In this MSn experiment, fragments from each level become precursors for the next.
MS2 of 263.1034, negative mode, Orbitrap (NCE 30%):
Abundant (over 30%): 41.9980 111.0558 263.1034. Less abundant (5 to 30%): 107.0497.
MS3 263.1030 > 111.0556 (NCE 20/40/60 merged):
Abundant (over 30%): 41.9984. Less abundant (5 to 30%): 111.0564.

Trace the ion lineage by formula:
C13H15N2O4- -(C8H8O3)-> C5H7N2O-
{"adduct": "[M-H]-", "formula": "C13H16N2O4", "smiles": "O=C(O)C1CN(C(=O)OCc2ccccc2)CCN1"}
